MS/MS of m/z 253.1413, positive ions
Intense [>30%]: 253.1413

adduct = [M+Na]+
candidate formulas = C12H22O4 (+1.2 ppm), C13H18N4 (-4.6 ppm)
formula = C12H22O4
instrument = Orbitrap ID-X
collision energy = NCE 20%
